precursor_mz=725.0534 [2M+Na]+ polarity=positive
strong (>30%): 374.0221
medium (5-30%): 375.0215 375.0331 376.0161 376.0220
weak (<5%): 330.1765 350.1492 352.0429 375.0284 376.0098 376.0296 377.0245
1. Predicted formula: C16H14ClNO4S
2. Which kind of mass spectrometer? Bruker timsTOF Pro 2
3. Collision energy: 20 eV
4. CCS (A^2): 254.2
